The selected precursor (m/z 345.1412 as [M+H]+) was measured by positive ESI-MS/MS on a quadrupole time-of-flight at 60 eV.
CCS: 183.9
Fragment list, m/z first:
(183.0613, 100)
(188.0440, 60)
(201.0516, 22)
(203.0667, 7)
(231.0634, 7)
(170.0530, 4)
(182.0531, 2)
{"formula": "C19H18F2N2O2", "name": "1-{2,4'-difluoro-2'-methyl-[1,1'-biphenyl]-4-carbonyl}pyrrolidine-3-carboxamide", "smiles": "Cc1cc(F)ccc1-c1ccc(C(=O)N2CCC(C(N)=O)C2)cc1F"}
